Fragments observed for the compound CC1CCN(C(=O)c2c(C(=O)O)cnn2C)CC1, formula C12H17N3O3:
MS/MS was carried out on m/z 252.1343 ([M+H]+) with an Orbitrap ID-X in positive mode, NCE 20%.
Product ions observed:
strong (>30%): 234.1241 [C12H16N3O2+]
medium (5-30%): 137.0347 [C6H5N2O2+] 155.0451 [C6H7N2O3+]
weak (<5%): 206.1290 [C11H16N3O+] 216.1136 [C12H14N3O+] 252.1344 [C12H18N3O3+]
